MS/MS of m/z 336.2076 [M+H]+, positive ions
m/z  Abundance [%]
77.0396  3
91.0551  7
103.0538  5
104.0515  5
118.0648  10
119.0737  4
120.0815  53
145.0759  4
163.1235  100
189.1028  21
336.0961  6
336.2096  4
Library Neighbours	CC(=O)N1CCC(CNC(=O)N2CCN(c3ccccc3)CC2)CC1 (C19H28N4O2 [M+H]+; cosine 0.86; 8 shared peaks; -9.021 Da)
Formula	C21H25N3O
Fragments	189.1028 C11H13N2O+; 163.1235 C10H15N2+; 120.0815 C8H10N+; 118.0648 C8H8N+; 91.0551 C7H7+
Diagnostic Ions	77.0396 = phenyl
Rdbe	11
Smiles	O=C(NCC1(c2ccccc2)CC1)N1CCN(c2ccccc2)CC1
Instrument	Bruker timsTOF Pro 2
Collision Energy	stepped 20/40/60 eV
Ccs	188.1
